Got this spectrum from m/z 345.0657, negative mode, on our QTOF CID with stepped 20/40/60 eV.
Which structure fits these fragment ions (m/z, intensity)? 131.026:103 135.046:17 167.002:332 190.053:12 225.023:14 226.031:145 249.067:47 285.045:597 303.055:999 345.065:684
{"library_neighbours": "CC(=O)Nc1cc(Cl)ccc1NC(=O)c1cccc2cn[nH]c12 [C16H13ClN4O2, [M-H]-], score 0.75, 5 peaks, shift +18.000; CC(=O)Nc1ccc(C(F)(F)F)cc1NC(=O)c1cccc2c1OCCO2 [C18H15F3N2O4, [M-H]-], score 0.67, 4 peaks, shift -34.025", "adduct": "[M-H]-", "neutral_mass": "346.0720", "formula": "C17H15ClN2O4", "precursor_ion": "C17H14ClN2O4-", "fragments": "303.055 C15H12ClN2O3-, 285.045 C15H10ClN2O2-, 249.067 C15H9N2O2-, 167.002 C7H4ClN2O-, 131.026 C7H3N2O-", "smiles": "COC(=O)c1cccc(C(=O)Nc2ccc(Cl)cc2NC(C)=O)c1"}
